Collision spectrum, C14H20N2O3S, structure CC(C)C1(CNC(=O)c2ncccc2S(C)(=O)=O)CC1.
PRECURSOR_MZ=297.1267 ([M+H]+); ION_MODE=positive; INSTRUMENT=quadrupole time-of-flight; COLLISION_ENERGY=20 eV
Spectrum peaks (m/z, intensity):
97.1017 13 C7H13+
184.0069 100 C7H6NO3S+
201.0333 40 C7H9N2O3S+
213.0332 20 C8H9N2O3S+
